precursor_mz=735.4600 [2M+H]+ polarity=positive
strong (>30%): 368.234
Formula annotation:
C22H29N3O2
What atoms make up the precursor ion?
C44H59N6O4+
Instrument:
Bruker timsTOF Pro 2
Which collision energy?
20/40/60 eV combined
Collision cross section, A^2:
270.4
